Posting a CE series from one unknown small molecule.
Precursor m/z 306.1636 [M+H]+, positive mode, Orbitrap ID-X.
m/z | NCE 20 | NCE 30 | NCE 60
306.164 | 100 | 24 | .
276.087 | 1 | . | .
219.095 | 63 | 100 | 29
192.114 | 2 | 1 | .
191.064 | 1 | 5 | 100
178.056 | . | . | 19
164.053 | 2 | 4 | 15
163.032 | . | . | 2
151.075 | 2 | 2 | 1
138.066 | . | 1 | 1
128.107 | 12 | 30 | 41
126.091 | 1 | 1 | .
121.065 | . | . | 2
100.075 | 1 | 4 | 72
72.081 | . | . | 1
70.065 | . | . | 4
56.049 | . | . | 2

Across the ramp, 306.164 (C16H24N3OS+) is the base peak at the low end and 191.064 (C10H11N2S+) at the high end.
formula	C16H23N3OS
smiles	Cc1ccc2sc(NCCCN3CCOCC3)nc2c1C
